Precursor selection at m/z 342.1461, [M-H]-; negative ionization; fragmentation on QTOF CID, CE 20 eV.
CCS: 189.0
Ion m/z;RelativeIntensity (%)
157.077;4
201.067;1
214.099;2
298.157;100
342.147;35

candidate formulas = C18H21N3O4 (+0.5 ppm), C12H30N3O2PS2 (+4.9 ppm), C21H23ClFN (+8.9 ppm); 51 CHNOPSFCl formulas within 10 ppm
formula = C18H21N3O4
fragments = 298.157 C17H20N3O2-, 157.077 C10H9N2-
neutral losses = CO2 (carbon dioxide) to 298.157
smiles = Cc1ccc(-c2cc(C(=O)N(CC(=O)O)C3CCOCC3)[nH]n2)cc1
